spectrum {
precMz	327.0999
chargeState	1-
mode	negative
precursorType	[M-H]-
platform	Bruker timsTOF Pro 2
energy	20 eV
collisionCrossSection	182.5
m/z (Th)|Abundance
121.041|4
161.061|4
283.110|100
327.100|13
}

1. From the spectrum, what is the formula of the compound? C17H16N2O5
2. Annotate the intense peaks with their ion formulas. 283.110 C16H15N2O3-, 161.061 C10H9O2-, 121.041 C6H5N2O-
3. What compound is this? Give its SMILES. CC(NC(=O)c1ccc(C(=O)O)nc1)c1ccc2c(c1)OCCO2
